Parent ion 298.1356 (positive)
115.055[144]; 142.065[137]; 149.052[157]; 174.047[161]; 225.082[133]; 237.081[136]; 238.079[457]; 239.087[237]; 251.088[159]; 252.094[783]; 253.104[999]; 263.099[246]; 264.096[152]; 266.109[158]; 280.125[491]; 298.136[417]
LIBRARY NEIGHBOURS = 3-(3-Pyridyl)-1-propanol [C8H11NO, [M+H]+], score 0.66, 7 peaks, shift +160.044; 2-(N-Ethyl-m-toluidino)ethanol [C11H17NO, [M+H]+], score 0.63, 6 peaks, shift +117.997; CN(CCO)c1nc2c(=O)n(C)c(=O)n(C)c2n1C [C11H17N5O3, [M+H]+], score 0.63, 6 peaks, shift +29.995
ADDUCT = [M+H]+
NEUTRAL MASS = 297.1277
CANDIDATE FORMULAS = C17H16FN3O (+2.0 ppm), C9H15N9O3 (-4.9 ppm), C12H22F2NO3P (-7.4 ppm); 27 CHNOPSFCl formulas within 10 ppm
FORMULA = C17H16FN3O
NEUTRAL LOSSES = H2O (water) to 280.125
SMILES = OCCCc1cccc(Nc2ncnc3c(F)cccc23)c1
INSTRUMENT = Bruker timsTOF Pro 2
COLLISION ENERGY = 40 eV
CCS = 172.7
